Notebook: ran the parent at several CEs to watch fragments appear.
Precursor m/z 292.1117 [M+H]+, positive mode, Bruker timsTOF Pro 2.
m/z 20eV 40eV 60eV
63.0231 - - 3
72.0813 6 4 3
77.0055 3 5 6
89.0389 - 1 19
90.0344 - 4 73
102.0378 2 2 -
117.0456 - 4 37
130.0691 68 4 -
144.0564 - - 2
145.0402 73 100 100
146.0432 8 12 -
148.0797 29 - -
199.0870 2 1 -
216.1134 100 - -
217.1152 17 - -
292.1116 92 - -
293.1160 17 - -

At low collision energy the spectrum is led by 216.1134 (C12H14N3O+); at high energy, 145.0402 (C8H5N2O+) takes over.
{"fragments": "216.1134 C12H14N3O+; 148.0797 C6H14NOS+; 145.0402 C8H5N2O+; 130.0691 C6H12NS+; 117.0456 C7H5N2+", "formula": "C14H17N3O2S", "smiles": "CC1(C)CN(C(=O)c2n[nH]c3ccccc23)CCS1=O"}
